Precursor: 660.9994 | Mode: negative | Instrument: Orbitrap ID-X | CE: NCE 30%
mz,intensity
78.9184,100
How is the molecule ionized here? [M-H]-
State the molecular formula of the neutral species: C25H14BrF11N2O2
Which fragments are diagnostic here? 78.9184 = bromide
Which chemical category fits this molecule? Benzene and substituted derivatives / Anilides
Which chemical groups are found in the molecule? amide; benzene ring; trifluoromethyl; aryl fluoride; aryl bromide
Report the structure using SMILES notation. CN(C(=O)c1ccccc1)c1cccc(C(=O)Nc2c(Br)cc(C(F)(C(F)(F)F)C(F)(F)F)cc2C(F)(F)F)c1F
What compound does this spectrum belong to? broflanilide
